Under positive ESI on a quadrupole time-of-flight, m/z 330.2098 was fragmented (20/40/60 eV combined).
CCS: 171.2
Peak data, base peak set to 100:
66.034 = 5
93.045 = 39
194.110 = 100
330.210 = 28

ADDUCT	[M+H]+
NEUTRAL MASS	329.2016
FRAGMENTS	194.110 C10H13FN3+, 93.045 C5H5N2+, 66.034 C4H4N+
FORMULA	C18H24FN5
GROUPS	tertiary amine, pyridine, pyrrolidine, pyrimidine
SMILES	Cc1cccnc1CN(C)CC1CC(F)CN1Cc1cncnc1
